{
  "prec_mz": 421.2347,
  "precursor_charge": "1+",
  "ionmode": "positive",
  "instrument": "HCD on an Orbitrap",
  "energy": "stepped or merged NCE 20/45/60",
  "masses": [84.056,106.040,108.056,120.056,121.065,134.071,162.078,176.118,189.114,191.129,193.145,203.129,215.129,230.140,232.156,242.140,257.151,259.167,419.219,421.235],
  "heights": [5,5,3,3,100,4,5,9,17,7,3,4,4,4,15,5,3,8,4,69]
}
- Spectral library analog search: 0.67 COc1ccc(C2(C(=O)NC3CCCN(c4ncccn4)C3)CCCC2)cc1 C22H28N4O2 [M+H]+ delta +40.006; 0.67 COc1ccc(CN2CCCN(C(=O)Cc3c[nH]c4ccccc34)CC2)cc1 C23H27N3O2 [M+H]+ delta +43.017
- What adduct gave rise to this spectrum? [M+H]+
- What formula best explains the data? C23H28N6O2
- Assign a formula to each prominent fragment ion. 259.167 C13H19N6+; 242.140 C13H16N5+; 176.118 C10H14N3+; 162.078 C7H8N5+; 134.071 C7H8N3+; 121.065 C8H9O+; 106.040 C5H4N3+; 84.056 C3H6N3+
- What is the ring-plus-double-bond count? 13
- Predicted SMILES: COc1ccc(CCC(=O)Nc2cnn(-c3ncncc3N3CCC(C)CC3)c2)cc1
- Compound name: 3-(4-METHOXYPHENYL)-N-{1-[5-(4-METHYLPIPERIDIN-1-YL)PYRIMIDIN-4-YL]-1H-PYRAZOL-4-YL}PROPANAMIDE
